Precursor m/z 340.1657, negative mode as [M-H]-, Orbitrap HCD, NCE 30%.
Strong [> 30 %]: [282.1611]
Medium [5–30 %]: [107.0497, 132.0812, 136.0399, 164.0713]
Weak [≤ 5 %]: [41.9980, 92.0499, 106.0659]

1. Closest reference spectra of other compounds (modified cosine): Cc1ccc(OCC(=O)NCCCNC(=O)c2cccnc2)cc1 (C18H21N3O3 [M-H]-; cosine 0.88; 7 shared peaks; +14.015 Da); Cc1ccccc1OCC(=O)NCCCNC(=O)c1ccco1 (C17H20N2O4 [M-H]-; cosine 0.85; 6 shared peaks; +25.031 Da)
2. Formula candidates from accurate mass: C11H27N5O5S (-0.9 ppm), C19H23N3O3 (-2.8 ppm), C13H28ClN3O5 (+3.6 ppm); 19 CHNOPSFCl formulas within 5 ppm
3. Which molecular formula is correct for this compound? C19H23N3O3
4. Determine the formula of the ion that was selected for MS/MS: C19H22N3O3-
5. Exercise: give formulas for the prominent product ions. 282.1611 C17H20N3O-; 164.0713 C9H10NO2-; 132.0812 C9H10N-; 107.0497 C7H7O-; 41.9980 CNO-
6. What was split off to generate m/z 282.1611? C2H2O2
7. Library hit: 6-Methyl-N-[3-(2-m-tolyloxy-acetylamino)-propyl]-nicotinamide
8. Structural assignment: Cc1cccc(OCC(=O)NCCCNC(=O)c2ccc(C)nc2)c1
